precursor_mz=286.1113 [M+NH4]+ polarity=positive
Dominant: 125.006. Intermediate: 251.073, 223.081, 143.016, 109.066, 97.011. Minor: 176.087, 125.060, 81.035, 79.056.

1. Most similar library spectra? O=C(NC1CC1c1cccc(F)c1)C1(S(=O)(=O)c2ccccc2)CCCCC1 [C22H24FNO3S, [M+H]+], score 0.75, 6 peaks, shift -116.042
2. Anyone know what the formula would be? C13H16O4S
3. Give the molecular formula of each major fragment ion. 251.073 C13H15O3S+; 223.081 C12H15O2S+; 143.016 C6H7O2S+; 125.006 C6H5OS+; 109.066 C7H9O+; 97.011 C5H5S+
4. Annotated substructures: carboxylic acid, sulfone, benzene ring
5. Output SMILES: O=C(O)C1(S(=O)(=O)c2ccccc2)CCCCC1
6. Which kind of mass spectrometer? Bruker timsTOF Pro 2
7. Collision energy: 20 eV
8. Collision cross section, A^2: 164.9
